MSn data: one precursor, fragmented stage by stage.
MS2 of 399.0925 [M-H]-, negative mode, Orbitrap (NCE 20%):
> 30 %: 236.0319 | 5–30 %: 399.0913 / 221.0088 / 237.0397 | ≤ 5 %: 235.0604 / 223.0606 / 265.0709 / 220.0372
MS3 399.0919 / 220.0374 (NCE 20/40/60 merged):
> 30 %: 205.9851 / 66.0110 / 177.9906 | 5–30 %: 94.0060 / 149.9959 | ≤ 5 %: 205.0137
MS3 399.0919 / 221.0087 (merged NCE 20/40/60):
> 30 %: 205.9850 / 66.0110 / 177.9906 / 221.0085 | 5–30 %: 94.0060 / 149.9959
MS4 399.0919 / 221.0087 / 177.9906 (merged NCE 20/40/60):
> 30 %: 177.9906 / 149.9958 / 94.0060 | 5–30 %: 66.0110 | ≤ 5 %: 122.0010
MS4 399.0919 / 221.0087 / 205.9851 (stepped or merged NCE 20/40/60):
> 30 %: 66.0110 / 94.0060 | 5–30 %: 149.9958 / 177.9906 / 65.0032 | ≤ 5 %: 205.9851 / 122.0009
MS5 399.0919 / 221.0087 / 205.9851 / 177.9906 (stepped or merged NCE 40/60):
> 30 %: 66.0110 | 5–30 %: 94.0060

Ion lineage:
C17H19O11-, minus C6H11O6 gives C11H8O5-
C17H19O11-, minus C7H14O5 gives C10H5O6-, minus C2H3O gives C8H2O5-
C17H19O11-, minus C7H14O5 gives C10H5O6-, minus CH3 gives C9H2O6-, minus CO gives C8H2O5-
1. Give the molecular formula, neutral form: C17H20O11
2. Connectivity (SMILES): COc1c(OC2OC(CO)C(O)C(O)C2O)c(OC)c2oc(=O)ccc2c1O
3. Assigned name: 5-Hydroxyisofraxidin 7-beta-D-Glucoside
